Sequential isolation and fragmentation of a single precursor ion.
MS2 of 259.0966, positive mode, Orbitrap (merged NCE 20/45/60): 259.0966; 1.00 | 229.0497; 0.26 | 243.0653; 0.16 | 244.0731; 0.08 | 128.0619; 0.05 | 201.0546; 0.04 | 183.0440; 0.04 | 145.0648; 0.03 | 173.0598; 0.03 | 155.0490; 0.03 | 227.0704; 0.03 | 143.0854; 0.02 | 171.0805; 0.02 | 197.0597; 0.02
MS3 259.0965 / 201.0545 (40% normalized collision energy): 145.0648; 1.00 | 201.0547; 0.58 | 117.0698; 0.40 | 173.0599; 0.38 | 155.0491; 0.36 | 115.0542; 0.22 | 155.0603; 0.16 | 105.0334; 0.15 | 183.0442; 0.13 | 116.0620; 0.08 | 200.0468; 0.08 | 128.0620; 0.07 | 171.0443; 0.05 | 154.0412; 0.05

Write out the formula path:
C15H15O4+, minus C3H6O gives C12H9O3+
{"adduct": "[M+H]+", "formula": "C15H14O4", "smiles": "COc1c2c(cc3ccc(=O)oc13)C=CC(C)(C)O2", "name": "Luvangetin", "reported_from": "Zanthoxylum avicennae, Zanthoxylum ailanthoides and 9 more"}
